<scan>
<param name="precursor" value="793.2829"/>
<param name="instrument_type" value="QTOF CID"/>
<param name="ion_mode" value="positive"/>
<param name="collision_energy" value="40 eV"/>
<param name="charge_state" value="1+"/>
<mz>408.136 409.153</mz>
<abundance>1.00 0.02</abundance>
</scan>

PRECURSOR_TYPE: [2M+Na]+
Give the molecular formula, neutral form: C20H23N3O3S
